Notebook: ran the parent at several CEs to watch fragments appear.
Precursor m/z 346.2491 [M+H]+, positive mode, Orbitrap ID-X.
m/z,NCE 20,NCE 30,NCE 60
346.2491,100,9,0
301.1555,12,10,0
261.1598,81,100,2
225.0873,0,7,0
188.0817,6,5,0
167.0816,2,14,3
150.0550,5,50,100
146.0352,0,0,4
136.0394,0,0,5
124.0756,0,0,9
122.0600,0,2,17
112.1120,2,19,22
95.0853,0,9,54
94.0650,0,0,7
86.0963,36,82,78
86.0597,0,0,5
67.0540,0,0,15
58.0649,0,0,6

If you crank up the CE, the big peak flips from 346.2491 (C20H32N3O2+) to 150.0550 (C8H8NO2+).
- Interpreted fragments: 261.1598 C15H21N2O2+, 167.0816 C8H11N2O2+, 150.0550 C8H8NO2+, 122.0600 C7H8NO+, 112.1120 C7H14N+, 95.0853 C7H11+, 86.0963 C5H12N+, 67.0540 C5H7+
- Elemental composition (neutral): C20H31N3O2
- Proposed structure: N(CC1(N2CCCCC2)CCCCC1)C(=O)Cc1ccc(OC)cn1
